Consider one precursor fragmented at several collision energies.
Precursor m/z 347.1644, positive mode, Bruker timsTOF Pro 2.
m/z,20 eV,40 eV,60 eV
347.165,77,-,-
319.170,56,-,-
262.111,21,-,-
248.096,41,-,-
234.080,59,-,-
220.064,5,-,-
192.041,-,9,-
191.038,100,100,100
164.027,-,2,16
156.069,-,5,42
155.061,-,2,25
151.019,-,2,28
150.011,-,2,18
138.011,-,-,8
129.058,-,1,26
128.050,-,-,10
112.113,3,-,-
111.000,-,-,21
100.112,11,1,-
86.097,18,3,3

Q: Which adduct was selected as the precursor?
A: [M+H]+
Q: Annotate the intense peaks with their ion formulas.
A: 319.170 C17H24ClN4+; 262.111 C14H17ClN3+; 248.096 C13H15ClN3+; 234.080 C12H13ClN3+; 191.038 C10H8ClN2+; 156.069 C10H8N2+; 155.061 C10H7N2+; 128.050 C9H6N+
Q: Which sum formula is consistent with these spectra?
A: C18H23ClN4O
Q: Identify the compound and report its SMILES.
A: CCCN1CCCN(Cc2ccn(-c3ccc(Cl)cc3)n2)CC1=O
